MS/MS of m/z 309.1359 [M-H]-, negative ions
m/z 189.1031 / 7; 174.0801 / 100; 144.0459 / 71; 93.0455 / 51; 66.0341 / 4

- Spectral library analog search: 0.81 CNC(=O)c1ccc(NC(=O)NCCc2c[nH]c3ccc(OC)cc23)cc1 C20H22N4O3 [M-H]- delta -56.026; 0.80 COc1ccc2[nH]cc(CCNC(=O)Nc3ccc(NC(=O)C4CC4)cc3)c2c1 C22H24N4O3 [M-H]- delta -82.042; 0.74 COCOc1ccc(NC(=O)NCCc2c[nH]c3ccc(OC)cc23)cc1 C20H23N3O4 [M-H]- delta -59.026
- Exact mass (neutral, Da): 310.1430
- Proposed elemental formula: C17H18N4O2
- Main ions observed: 189.1031 C11H13N2O-, 174.0801 C10H10N2O-, 144.0459 C9H6NO-, 93.0455 C5H5N2-
- In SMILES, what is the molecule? COc1ccc2[nH]cc(CCNC(=O)Nc3cccnc3)c2c1
- Which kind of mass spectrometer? Bruker timsTOF Pro 2
- Energy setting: 40 eV
- Collision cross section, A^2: 187.9
